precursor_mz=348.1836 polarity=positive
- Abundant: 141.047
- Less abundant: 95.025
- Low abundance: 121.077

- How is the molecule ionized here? [M+H]+
- Write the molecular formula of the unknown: C17H22FN5O2
- Assign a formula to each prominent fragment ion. 141.047 C6H6FN2O+, 95.025 C4H3N2O+
- SMILES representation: CC(C)c1nnc(C23CCC2CCN3C(=O)c2cnn(CCF)c2)o1
- Instrument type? Bruker timsTOF Pro 2
- CE: 40 eV
- CCS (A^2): 186.0
